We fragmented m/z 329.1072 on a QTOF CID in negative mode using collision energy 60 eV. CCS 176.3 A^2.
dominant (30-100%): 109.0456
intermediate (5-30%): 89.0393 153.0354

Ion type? [M-H]-
What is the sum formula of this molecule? C16H15FN4O3
SMILES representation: C(COC(=O)c1ccc(F)cc1C)c1c(C)[nH]c2ncnn2c1=O
